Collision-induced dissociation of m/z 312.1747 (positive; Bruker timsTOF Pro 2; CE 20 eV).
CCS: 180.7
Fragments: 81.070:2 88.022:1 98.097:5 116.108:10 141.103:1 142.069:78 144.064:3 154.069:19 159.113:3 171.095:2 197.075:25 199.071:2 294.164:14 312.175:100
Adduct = [M+H]+
Formula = C15H25N3O2S
Smiles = CC(C)Cc1ncc(CNC(=O)NCC2CCC(O)C2)s1
